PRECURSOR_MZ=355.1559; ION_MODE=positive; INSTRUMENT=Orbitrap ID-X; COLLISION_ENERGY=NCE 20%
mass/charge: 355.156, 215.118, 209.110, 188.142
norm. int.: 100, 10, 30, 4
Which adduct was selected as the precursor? [M+Na]+. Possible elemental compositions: C17H24N4OS (-1.2 ppm), C11H23F3N4O4 (-1.4 ppm), C9H26ClFN8S (-2.1 ppm), C12H24F4N4S (+2.7 ppm); 18 CHNOPSFCl formulas within 5 ppm. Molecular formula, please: C17H24N4OS. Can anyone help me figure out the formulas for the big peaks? 209.110 C11H17N2S+. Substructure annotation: tertiary amine, piperidine, thiazole. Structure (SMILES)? CCc1nc(CN2CCCCC2c2nnc(C3CCC3)o2)cs1.
